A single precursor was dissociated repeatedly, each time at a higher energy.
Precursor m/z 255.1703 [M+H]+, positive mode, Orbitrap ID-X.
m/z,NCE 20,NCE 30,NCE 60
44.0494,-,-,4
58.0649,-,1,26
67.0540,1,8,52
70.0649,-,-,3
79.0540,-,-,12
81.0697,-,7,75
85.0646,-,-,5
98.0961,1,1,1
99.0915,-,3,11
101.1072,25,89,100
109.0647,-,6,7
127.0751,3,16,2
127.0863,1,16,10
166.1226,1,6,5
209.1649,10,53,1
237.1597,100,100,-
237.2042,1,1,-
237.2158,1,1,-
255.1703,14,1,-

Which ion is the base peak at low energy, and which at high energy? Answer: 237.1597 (C13H21N2O2+) and 101.1072 (C5H13N2+), respectively.
1. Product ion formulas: 237.1597 C13H21N2O2+, 209.1649 C12H21N2O+, 127.0863 C6H11N2O+, 127.0751 C7H11O2+, 101.1072 C5H13N2+, 99.0915 C5H11N2+, 81.0697 C6H9+, 79.0540 C6H7+
2. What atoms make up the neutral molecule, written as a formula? C13H22N2O3
3. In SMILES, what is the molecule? CN1CCN(C(=O)CC2(C(=O)O)CCCC2)CC1
